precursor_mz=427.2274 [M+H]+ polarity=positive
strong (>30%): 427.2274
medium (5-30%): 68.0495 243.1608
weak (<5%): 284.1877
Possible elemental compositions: C22H30N6OS (-0.1 ppm), C20H39ClO5S (-1.3 ppm), C23H31N4O2P (+3.9 ppm), C15H32F5N4O2P (+4.3 ppm); 56 CHNOPSFCl formulas within 5 ppm. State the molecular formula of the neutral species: C22H30N6OS. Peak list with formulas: 243.1608 C14H19N4+, 68.0495 C4H6N+. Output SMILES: Cc1cc(N2CCN(C3CNC(C(=O)N4CCSC4)C3)CC2)n(-c2ccccc2)n1. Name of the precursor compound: Teneligliptin. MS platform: Orbitrap ID-X. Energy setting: NCE 20.
